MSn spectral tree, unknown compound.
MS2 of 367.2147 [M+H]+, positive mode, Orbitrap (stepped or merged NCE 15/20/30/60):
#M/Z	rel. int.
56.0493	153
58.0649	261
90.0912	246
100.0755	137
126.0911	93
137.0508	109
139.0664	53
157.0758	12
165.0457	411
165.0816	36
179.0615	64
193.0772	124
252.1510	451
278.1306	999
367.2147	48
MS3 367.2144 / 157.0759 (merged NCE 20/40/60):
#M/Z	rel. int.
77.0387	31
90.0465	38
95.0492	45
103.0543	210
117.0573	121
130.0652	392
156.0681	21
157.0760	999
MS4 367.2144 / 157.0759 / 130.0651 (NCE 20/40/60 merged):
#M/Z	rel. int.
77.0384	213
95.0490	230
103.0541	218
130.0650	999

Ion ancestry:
C18H28FN4O3+, minus C8H19FN2O3 gives C10H9N2+, minus CHN gives C9H8N+
Q: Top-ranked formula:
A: C18H27FN4O3
Q: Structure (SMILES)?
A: CC(=O)N1CCCN(c2ccc(F)cc2NC(=O)NC(C)(C)CO)CC1
